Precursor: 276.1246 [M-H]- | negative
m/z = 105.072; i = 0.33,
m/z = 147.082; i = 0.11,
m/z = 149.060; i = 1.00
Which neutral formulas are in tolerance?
C15H19NO4 (+1.7 ppm), C13H21F2NOS (+2.5 ppm), C9H20N5O3P (+5.4 ppm), C13H24FNS2 (-5.6 ppm), C16H20FNS (+6.6 ppm); 15 CHNOPSFCl formulas within 10 ppm
Determine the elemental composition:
C15H19NO4
What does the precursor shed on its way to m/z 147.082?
C5H7NO3
Groups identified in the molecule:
carboxylic acid; amide; benzene ring; morpholine
Enter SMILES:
Cc1cc(C)cc(C(=O)N2CCOC(CC(=O)O)C2)c1
Substance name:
2-[4-(3,5-dimethylbenzoyl)morpholin-2-yl]acetic acid
MS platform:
Bruker timsTOF Pro 2
Energy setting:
40 eV
CCS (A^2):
178.5
